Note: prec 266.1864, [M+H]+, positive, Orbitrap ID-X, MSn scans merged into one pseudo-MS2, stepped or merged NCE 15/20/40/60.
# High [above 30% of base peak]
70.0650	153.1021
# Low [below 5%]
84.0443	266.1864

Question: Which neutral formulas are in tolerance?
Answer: C14H23N3O2 (+0.4 ppm), C7H23N9S (-2.2 ppm), C9H24ClN7 (+3.6 ppm); 4 CHNOPSFCl formulas within 5 ppm
Question: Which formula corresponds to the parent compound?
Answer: C14H23N3O2
Question: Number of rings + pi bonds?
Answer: 5
Question: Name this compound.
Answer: 2-(5-METHYL-1,2-OXAZOL-3-YL)-N-(3-METHYLBUTYL)PYRROLIDINE-1-CARBOXAMIDE
Question: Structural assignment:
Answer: Cc1cc(C2CCCN2C(=O)NCCC(C)C)no1
